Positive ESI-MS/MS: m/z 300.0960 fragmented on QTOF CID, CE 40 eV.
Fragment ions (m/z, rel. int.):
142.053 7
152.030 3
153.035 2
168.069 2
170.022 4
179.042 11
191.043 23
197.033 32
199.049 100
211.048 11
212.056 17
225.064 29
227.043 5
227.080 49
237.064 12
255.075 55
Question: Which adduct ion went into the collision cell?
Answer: [M+H]+
Question: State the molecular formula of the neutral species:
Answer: C13H12F3N3O2
Question: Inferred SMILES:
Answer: N#Cc1ccc(N2CCOC(C(N)=O)C2)cc1C(F)(F)F
